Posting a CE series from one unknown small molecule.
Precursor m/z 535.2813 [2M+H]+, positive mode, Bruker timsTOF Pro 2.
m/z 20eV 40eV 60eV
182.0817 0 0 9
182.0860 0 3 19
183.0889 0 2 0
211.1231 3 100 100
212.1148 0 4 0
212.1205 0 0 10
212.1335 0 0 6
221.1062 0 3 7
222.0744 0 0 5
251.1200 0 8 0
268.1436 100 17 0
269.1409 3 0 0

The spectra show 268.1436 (C16H18N3O+) as the strongest signal at low energy, with 211.1231 (C14H15N2+) taking its place at high energy.
Fragments: 268.1436 C16H18N3O+; 212.1205 C13H14N3+; 211.1231 C14H15N2+; 182.0860 C12H10N2+
Formula: C16H17N3O
Smiles: CCn1c2ccccc2c2cc(NC(=O)CN)ccc21
